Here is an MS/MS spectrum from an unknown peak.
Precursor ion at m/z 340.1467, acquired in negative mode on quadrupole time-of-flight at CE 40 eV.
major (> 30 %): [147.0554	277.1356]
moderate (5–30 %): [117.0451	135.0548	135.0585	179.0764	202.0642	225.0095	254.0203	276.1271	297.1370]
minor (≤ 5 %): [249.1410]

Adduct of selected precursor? [M-H]-
Neutral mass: 341.1540
Precursor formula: C19H19FN3O2-
Annotated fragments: 276.1271 C18H16N2O-; 202.0642 C10H8N3O2-; 179.0764 C10H10FNO-; 147.0554 C8H7N2O-; 135.0548 C7H7N2O-; 117.0451 C7H5N2-
Formula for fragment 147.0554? C8H7N2O-
Anyone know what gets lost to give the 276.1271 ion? CH3FNO
Empirical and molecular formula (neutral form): C19H20FN3O2
RDBE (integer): 11
Which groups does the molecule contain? amide; urea; benzene ring; pyrrolidine; aryl fluoride
Enter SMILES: NC(=O)Nc1cccc(C(=O)N2CCCC2Cc2ccc(F)cc2)c1
